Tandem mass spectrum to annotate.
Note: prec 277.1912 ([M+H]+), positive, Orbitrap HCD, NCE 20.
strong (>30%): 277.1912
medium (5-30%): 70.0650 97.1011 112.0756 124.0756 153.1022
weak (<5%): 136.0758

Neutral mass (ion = [M+H]+): 277.1912 - 1.0073 = 276.1839 Da.
Mass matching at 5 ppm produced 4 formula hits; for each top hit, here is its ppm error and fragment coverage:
C16H24N2O2 +0.5 ppm, 100%
C13H25FN2O3 -3.6 ppm, 60%
C11H25ClN6 +3.6 ppm, 45%
The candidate C16H24N2O2 wins on explained fragment intensity; error +0.5 ppm, RDBE 6.
The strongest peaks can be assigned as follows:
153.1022 C8H13N2O+, loss of C8H12O
136.0758 C8H10NO+, loss of C8H15NO
124.0756 C7H10NO+, loss of C9H15NO
112.0756 C6H10NO+, loss of C10H15NO
97.1011 C7H13+, loss of C9H12N2O2
70.0650 C4H8N+, loss of C12H17NO2; pyrrolinium (proline/pyrrolidine immonium)
Fragment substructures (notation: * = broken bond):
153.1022 *N1CCCC1c1cc(C)no1
136.0758 *CCCC(*)c1cc(C)no1
124.0756 *CCC(*)c1cc(C)no1
112.0756 *CC(*)c1cc(C)no1
Our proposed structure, Cc1cc(C2CCCN2C(=O)C2CCCCCC2)on1, matches the formula C16H24N2O2.
